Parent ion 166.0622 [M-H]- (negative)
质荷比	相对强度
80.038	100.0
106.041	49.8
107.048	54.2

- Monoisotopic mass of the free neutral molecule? 167.0695
- Molecular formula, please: C7H9N3O2
- Label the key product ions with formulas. 107.048 C5H5N3-, 106.041 C5H4N3-, 80.038 C4H4N2-
- Mass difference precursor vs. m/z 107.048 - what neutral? C2H3O2
- Chemical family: Amino acids, peptides, and analogues
- Natural-product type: Alkaloids; Histidine alkaloids
- What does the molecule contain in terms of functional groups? carboxylic acid; secondary amine; imidazole
- Predicted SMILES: O=C(O)C1Cc2nc[nH]c2CN1
- Identify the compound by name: Spinacine
- Taxa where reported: Panax ginseng
- Which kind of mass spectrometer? Orbitrap ID-X
- Collision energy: NCE 60%
